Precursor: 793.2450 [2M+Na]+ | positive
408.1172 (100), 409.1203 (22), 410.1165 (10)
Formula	C17H21F2N3O3S
Precursor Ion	C34H42F4N6NaO6S2+
Instrument	Bruker timsTOF Pro 2
Collision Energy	20 eV
Ccs	261.6
